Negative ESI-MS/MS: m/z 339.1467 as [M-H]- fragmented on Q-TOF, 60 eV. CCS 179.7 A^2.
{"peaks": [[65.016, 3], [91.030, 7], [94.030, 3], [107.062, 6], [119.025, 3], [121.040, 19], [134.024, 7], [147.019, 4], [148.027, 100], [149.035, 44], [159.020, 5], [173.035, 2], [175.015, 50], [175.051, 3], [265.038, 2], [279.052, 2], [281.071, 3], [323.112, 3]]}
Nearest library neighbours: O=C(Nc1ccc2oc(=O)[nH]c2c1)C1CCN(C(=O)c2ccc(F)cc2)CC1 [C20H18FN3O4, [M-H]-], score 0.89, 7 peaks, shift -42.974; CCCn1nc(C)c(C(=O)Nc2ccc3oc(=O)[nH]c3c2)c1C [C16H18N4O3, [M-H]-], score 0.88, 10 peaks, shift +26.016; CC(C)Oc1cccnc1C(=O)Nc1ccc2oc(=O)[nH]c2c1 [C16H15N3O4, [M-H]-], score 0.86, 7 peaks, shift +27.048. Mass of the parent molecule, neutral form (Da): 340.1535. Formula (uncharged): C18H20N4O3. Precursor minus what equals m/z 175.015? C10H16N2. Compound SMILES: CC(C)Cn1ncc(C(=O)Nc2ccc3oc(=O)[nH]c3c2)c1C1CC1.
